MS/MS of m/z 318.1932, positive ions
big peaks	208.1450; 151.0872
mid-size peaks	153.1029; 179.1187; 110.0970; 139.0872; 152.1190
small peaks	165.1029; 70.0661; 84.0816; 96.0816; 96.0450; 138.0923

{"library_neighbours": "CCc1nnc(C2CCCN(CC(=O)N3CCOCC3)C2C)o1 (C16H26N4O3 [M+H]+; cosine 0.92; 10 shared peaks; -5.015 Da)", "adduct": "[M+H]+", "candidate_formulas": "C13H24FN5O3 (-1.2 ppm), C16H23N5O2 (+2.4 ppm), C14H28N3O3P (-2.9 ppm), C16H31NOS2 (+3.8 ppm), C13H27ClF3N3 (+4.3 ppm); 15 CHNOPSFCl formulas within 10 ppm", "formula": "C16H23N5O2", "fragments": "208.1450 C11H18N3O+; 179.1187 C10H15N2O+; 153.1029 C8H13N2O+; 151.0872 C8H11N2O+; 110.0970 C7H12N+", "rdbe": "8", "smiles": "CCc1nnc(C2CCCN(Cc3nc(C4CC4)no3)C2C)o1", "instrument": "Bruker timsTOF Pro 2", "collision_energy": "40 eV", "ccs": "178.6"}
